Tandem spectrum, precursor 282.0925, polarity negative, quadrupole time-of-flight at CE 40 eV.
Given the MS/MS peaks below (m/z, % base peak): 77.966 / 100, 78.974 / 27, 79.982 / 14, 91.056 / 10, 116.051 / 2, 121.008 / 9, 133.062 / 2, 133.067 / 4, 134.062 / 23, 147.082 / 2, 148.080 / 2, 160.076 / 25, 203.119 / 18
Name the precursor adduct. [M-H]-. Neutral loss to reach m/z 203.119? HNO2S. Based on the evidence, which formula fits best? C12H17N3O3S. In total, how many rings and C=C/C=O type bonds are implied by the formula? 6. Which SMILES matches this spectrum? Cc1cccc(C(=O)N2CCN(S(N)(=O)=O)CC2)c1. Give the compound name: 4-(3-methylbenzoyl)piperazine-1-sulfonamide.
